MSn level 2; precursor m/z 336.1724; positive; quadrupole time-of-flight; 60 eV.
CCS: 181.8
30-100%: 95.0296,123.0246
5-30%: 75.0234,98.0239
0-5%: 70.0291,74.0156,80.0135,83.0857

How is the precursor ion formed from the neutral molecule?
[M+H]+
Formula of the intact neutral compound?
C17H22FN3O3
Structure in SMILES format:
NC(=O)CC(NC(=O)c1ccccc1F)C(=O)NC1CCCCC1
